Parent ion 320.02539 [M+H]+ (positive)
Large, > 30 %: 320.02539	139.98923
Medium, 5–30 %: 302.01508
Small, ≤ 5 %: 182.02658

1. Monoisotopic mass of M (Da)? 319.0182
2. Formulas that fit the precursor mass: C14H10ClN3O2S (-0.4 ppm), C9H7F2N5O4S (-1.8 ppm), C9H11Cl2N7S (+2.3 ppm), C9H10ClF4N3OS (+3.7 ppm); 38 CHNOPSFCl formulas within 5 ppm
3. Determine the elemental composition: C14H10ClN3O2S
4. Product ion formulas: 302.01508 C14H9ClN3OS+, 139.98923 C6H3ClNO+
5. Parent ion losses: H2O (water) to 302.01508
6. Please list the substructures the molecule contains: amide, methoxy, benzene ring, pyridine, thiazole, aryl chloride
7. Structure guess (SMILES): COc1ccc2nc(NC(=O)c3cccnc3Cl)sc2c1
8. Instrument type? Orbitrap ID-X
9. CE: NCE 20
